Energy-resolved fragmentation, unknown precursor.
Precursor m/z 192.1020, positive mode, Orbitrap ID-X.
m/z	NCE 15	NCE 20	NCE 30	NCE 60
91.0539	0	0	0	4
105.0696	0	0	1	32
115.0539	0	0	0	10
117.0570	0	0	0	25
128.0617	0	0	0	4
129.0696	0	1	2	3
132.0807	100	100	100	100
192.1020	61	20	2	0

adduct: [M+H]+
fragments: 132.0807 C9H10N+, 117.0570 C8H7N+, 115.0539 C9H7+, 105.0696 C8H9+
formula: C11H13NO2
smiles: O=C(O)CC1NCCc2ccccc21
